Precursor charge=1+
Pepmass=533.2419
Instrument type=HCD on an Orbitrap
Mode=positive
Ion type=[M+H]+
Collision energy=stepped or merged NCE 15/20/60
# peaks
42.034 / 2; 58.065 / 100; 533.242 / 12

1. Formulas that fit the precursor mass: C27H29FN8O3 (-0.1 ppm), C27H46ClO2PS2 (-3.6 ppm), C20H34F2N10OS2 (+3.7 ppm), C27H32N8O2S (-4.3 ppm), C25H37FO11 (+4.9 ppm); 175 CHNOPSFCl formulas within 5 ppm
2. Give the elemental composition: C27H29FN8O3
3. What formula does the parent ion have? C27H30FN8O3+
4. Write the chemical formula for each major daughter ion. 58.065 C3H8N+
5. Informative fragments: 58.065 = dimethyliminium
6. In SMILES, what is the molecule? CNC(=O)c1c(F)cccc1Nc1nc(Nc2cc3c(cc2OC)CCN3C(=O)CN(C)C)nc2[nH]ccc12
